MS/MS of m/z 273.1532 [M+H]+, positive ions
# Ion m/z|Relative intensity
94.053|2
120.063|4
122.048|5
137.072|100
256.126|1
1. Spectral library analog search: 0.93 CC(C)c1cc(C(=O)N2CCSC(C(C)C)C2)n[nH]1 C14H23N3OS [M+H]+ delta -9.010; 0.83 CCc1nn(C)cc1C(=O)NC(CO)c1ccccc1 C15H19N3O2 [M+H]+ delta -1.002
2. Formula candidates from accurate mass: C9H19F3N4O2 (-0.3 ppm), C12H18F2N4O (+3.9 ppm), C14H24O3S (+4.8 ppm); 11 CHNOPSFCl formulas within 10 ppm
3. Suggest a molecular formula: C12H18F2N4O
4. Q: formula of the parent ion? C12H19F2N4O+
5. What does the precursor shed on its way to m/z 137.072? C5H10F2N2
6. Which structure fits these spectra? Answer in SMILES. CC(C)c1cc(C(=O)NC2CNCCC2(F)F)n[nH]1
7. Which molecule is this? N-(4,4-difluoropiperidin-3-yl)-5-(propan-2-yl)-1H-pyrazole-3-carboxamide
8. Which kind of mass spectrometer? Bruker timsTOF Pro 2
9. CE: 40 eV
10. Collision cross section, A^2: 164.3
